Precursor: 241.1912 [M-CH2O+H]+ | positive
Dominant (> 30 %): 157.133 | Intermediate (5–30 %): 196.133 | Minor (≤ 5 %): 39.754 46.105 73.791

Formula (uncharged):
C14H26N2O3
Ion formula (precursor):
C13H25N2O2+
Identify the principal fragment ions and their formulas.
196.133 C11H18NO2+; 157.133 C8H17N2O+
Which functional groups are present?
amide; morpholine
What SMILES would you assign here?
CC1(C)CN(C(=O)CCNC(=O)C(C)(C)C)CCO1
Instrument:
Bruker timsTOF Pro 2
Energy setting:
20 eV
Collision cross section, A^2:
151.6
